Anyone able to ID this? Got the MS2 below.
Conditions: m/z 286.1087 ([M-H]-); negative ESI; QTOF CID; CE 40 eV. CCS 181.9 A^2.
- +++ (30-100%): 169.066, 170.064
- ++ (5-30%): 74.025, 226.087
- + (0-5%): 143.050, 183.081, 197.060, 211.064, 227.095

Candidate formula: C16H17NO4. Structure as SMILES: COc1ccc2cc(C(C)C(=O)NCC(=O)O)ccc2c1.
